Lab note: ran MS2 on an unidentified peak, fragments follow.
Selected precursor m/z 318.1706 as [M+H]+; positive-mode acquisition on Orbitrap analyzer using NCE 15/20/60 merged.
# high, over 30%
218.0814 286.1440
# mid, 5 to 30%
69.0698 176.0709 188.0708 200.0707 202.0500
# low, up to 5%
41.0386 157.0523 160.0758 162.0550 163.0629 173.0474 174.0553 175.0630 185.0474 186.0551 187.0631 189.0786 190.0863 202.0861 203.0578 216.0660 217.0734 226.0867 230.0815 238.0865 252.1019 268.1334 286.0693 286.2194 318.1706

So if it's [M+H]+, the molecule itself is 318.1706 - 1.0073 = 317.1633 Da.
Neutral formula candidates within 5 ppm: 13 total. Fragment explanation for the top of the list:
C9H25FN5O4P +1.6 ppm, 91%
C18H23NO4 +1.9 ppm, 97%
C8H21F2N7O4 +3.2 ppm, 86%
The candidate C18H23NO4 wins on explained fragment intensity; error +1.9 ppm, RDBE 8.
MS2 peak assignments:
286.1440 C17H20NO3+, loss of methanol (CH4O)
218.0814 C12H12NO3+, loss of C6H12O
202.0500 C11H8NO3+, loss of C7H16O
188.0708 C11H10NO2+, loss of C7H14O2
176.0709 C10H10NO2+, loss of C8H14O2
Fragmentation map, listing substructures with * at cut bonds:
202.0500 *c1nc2occc2c(OC)c1CCC(*)O
176.0709 *CCc1c(*)nc2occc2c1OC
What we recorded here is Haplophyllidine, with formula C18H23NO4 and SMILES COc1c2c(nc3occc13)C(CC=C(C)C)(OC)C(O)CC2.
Biosynthetic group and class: Alkaloids; Anthranilic acid alkaloids; Quinoline alkaloids
Typical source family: Rutaceae
